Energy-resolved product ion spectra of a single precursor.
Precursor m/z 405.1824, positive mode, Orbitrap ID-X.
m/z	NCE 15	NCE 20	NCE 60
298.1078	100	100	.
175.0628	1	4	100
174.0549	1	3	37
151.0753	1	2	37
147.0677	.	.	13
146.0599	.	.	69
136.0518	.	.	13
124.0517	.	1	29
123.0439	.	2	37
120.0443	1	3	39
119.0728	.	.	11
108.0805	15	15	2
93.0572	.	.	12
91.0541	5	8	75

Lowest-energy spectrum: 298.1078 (C17H16NO4+) on top. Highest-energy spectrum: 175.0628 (C10H9NO2+) on top.
adduct: [M+H]+
fragments: 298.1078 C17H16NO4+, 175.0628 C10H9NO2+, 174.0549 C10H8NO2+, 151.0753 C9H11O2+, 147.0677 C9H9NO+, 146.0599 C9H8NO+, 136.0518 C8H8O2+, 124.0517 C7H8O2+
formula: C24H24N2O4
smiles: COc1ccc(OC(C)C(=O)Nc2ccccc2C(=O)NCc2ccccc2)cc1
